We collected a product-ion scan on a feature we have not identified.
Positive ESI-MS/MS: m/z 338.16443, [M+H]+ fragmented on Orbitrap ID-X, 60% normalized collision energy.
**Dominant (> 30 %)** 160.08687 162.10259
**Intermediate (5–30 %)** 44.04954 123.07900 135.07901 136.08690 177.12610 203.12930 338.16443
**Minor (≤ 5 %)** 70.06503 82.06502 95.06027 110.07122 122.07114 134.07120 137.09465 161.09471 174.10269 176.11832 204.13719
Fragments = 203.12930 C11H15N4+; 162.10259 C9H12N3+; 160.08687 C9H10N3+
Formula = C15H23N5O2S
Rdbe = 7
Groups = aniline nitrogen; sulfonamide; pyrrolidine; pyrimidine
Smiles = Cc1cc(N2CC3CN(S(=O)(=O)N4CCCC4)CC3C2)ncn1
Name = 4-methyl-6-[5-(pyrrolidine-1-sulfonyl)-octahydropyrrolo[3,4-c]pyrrol-2-yl]pyrimidine
